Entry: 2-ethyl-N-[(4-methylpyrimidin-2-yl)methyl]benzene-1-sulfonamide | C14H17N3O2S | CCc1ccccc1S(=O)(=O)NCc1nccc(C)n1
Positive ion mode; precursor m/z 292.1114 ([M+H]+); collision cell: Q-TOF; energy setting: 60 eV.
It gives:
>30%	105.0706; 103.0549; 79.0550; 77.0392
5-30%	152.0287; 123.0798; 122.0722; 95.0608; 94.0531
<5%	130.0657; 120.0567; 118.0658; 93.0451
CCS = 166.0
